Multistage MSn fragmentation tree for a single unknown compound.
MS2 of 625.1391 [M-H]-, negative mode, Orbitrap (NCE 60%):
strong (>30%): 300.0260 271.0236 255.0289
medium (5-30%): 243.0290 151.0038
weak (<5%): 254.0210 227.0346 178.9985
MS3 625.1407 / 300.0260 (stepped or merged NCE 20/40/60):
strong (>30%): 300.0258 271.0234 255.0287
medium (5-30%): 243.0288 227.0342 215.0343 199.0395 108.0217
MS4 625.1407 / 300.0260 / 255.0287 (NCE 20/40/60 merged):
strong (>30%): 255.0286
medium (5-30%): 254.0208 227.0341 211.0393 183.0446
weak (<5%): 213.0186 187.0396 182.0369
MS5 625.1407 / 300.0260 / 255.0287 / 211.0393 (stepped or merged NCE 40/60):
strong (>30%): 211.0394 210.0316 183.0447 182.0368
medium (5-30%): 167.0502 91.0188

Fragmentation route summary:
C27H29O17-, minus C12H21O10 gives C15H8O7-, minus CHO2 gives C14H7O5-, minus CO2 gives C13H7O3-
- Elemental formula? C27H30O17
- What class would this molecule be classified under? Flavonoids / Flavonoid glycosides
- Natural-product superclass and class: Shikimates and Phenylpropanoids / Flavonoids
- Structure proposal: O=c1c(OC2OC(CO)C(OC3OC(CO)C(O)C(O)C3O)C(O)C2O)c(-c2ccc(O)c(O)c2)oc2cc(O)cc(O)c12
